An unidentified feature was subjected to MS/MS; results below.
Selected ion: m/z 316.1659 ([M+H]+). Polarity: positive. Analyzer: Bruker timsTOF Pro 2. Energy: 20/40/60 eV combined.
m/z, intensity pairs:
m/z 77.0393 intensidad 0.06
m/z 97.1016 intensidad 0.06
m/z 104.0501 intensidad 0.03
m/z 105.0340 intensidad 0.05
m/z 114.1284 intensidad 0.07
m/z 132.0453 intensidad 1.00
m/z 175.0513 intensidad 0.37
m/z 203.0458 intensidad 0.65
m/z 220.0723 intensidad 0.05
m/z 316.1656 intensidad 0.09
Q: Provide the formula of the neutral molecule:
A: C17H21N3O3
Q: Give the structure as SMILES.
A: CC(C)(CNC(=O)Cn1c(=O)[nH]c(=O)c2ccccc21)C1CC1
Q: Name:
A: N-(2-cyclopropyl-2-methylpropyl)-2-(2,4-dioxo-1,2,3,4-tetrahydroquinazolin-1-yl)acetamide
